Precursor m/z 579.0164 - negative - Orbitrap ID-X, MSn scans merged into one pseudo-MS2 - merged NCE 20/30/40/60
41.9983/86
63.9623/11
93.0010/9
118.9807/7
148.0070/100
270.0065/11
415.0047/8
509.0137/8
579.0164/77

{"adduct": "[M-H]-", "formula": "C23H18Cl2F4N2O5S", "diagnostic_ions": "41.9983 = cyanate", "name": "Sarolaner", "smiles": "CS(=O)(=O)CC(=O)N1CC2(C1)OCc1cc(C3=NOC(c4cc(Cl)c(F)c(Cl)c4)(C(F)(F)F)C3)ccc12"}
